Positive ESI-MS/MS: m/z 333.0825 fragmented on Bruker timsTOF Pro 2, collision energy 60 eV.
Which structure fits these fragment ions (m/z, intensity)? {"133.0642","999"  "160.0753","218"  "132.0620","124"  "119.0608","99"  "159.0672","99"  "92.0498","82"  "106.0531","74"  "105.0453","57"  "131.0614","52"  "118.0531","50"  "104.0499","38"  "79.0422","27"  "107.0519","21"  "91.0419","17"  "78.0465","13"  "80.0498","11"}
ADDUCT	[M+H]+
FORMULA	C15H13FN4O2S
PRECURSOR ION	C15H14FN4O2S+
FRAGMENTS	92.0498 C6H6N+
GROUPS	aniline nitrogen; sulfonamide; benzene ring; aryl fluoride
SMILES	Cc1cccc(S(=O)(=O)Nc2cccc(-c3nnc[nH]3)c2)c1F
